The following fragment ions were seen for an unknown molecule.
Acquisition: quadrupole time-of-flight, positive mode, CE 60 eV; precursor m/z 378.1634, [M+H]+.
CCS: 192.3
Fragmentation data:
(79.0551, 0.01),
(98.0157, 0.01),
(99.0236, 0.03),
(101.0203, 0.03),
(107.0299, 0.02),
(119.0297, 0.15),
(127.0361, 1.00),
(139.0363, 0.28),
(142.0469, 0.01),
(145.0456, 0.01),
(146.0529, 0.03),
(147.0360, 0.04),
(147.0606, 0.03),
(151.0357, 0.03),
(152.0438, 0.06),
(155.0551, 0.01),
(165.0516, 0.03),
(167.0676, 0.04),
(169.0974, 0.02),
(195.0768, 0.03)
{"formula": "C19H21F2N3O3", "smiles": "O=C(NCC1(c2ccc(F)cc2F)CC1)Nc1cc(C2CCOCC2)on1", "name": "3-{[1-(2,4-difluorophenyl)cyclopropyl]methyl}-1-[5-(oxan-4-yl)-1,2-oxazol-3-yl]urea"}
